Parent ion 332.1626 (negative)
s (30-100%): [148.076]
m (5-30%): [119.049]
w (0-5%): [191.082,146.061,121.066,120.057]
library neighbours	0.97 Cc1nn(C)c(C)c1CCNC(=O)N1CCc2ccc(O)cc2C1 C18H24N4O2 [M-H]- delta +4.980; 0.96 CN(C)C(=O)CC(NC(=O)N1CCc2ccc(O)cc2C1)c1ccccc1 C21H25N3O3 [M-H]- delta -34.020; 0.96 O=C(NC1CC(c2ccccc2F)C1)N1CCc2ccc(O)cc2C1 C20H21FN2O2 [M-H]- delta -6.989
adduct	[M-H]-
formula	C17H23N3O4
fragments	148.076 C9H10NO-; 146.061 C9H8NO-; 119.049 C8H7O-
smiles	O=C(CCNC(=O)N1CCc2ccc(O)cc2C1)N1CCOCC1
name	7-hydroxy-N-[3-(morpholin-4-yl)-3-oxopropyl]-1,2,3,4-tetrahydroisoquinoline-2-carboxamide
instrument	Bruker timsTOF Pro 2
collision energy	40 eV
ccs	183.6
